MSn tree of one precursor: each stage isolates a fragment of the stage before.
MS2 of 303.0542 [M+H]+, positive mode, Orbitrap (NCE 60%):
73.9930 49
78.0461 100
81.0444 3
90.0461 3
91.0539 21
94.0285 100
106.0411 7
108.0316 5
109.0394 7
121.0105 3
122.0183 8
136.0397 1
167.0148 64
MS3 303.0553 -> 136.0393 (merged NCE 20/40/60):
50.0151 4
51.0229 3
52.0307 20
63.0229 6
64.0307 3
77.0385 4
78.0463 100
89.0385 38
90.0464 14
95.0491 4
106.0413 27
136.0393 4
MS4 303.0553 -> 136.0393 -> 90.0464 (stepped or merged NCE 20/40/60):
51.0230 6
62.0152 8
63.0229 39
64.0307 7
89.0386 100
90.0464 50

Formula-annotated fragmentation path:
C13H11N4O3S+ -(C6H5N3OS)-> C7H6NO2+ -(NO2)-> C7H6+
What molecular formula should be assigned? C13H10N4O3S. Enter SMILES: O=[N+]([O-])c1ccc(CSc2n[nH]c(-c3ccco3)n2)cc1.
